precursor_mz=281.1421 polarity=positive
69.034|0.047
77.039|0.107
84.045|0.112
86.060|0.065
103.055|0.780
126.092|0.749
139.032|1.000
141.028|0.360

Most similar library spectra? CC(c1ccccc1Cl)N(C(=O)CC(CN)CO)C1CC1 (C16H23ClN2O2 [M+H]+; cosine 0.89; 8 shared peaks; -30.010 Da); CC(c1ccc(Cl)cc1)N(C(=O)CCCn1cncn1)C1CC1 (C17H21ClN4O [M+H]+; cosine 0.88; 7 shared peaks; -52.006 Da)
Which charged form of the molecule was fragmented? [M+H]+
Formula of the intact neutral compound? C15H21ClN2O
Which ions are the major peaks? 139.032 C8H8Cl+; 126.092 C7H12NO+; 103.055 C8H7+; 86.060 C4H8NO+; 84.045 C4H6NO+; 77.039 C6H5+; 69.034 C4H5O+
Diagnostic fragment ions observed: 77.039 = phenyl
Identify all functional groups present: amide, primary amine, benzene ring, aryl chloride
Connectivity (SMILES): CC(c1ccccc1Cl)N(C(=O)CCCN)C1CC1
MS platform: Bruker timsTOF Pro 2
Collision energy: 40 eV
CCS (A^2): 164.9
